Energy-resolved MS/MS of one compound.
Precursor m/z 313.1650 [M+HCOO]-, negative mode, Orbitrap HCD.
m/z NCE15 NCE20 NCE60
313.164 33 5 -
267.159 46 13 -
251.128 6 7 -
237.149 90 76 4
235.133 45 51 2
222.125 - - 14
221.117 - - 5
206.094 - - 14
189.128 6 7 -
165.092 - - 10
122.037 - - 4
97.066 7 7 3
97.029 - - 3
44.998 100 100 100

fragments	267.159 C15H23O4-, 237.149 C14H21O3-, 235.133 C14H19O3-, 222.125 C13H18O3-, 206.094 C12H14O3-, 165.092 C10H13O2-
formula	C15H24O4
class	Organic oxygen compounds > Organooxygen compounds > Carbonyl compounds
np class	Terpenoids > Sesquiterpenoids > Drimane sesquiterpenoids
name	Ustusol a
smiles	CC1=CC(=O)C2C(C)(C)C(O)CCC2(C)C1(O)CO
reported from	Aspergillus ustus
